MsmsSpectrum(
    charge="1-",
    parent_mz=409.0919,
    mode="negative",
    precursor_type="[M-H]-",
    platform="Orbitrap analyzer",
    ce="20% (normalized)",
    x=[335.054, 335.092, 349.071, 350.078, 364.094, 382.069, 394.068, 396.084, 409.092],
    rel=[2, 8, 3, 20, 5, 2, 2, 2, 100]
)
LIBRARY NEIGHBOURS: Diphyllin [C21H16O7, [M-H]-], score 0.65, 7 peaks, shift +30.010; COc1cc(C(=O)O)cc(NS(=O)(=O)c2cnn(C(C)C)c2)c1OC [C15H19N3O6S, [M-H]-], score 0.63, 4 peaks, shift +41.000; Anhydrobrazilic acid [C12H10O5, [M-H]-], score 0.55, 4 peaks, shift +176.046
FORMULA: C22H18O8
SMILES: COc1cc(-c2c3c(c(O)c4cc5c(cc24)OCO5)COC3=O)cc(OC)c1OC
NAME: Dehydropodophyllotoxin
